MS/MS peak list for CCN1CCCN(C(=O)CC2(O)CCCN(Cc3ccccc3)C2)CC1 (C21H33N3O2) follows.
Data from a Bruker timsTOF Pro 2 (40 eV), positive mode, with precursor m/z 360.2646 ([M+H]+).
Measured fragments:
mz, Relative, ion
91.055, 59, C7H7+
123.068, 6, C7H9NO+
129.139, 12, C7H17N2+
186.128, 100, C13H16N+
214.123, 24, C14H16NO+
216.139, 5, C14H18NO+
232.133, 5, C14H18NO2+
342.254, 11, C21H32N3O+
Ion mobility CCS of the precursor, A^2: 187.2
